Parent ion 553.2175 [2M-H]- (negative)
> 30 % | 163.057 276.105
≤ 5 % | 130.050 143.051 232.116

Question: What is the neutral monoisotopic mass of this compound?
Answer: 277.1126
Question: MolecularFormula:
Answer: C12H17F2NO4
Question: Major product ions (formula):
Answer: 276.105 C12H16F2NO4-, 232.116 C11H16F2NO2-, 163.057 C7H9F2O2-
Question: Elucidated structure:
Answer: O=C(O)C1COCCN1C(=O)C1CCC(F)(F)CC1
Question: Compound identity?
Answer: 4-(4,4-difluorocyclohexanecarbonyl)morpholine-3-carboxylic acid
Question: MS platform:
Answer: Bruker timsTOF Pro 2
Question: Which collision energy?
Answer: 40 eV
Question: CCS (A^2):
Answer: 220.7
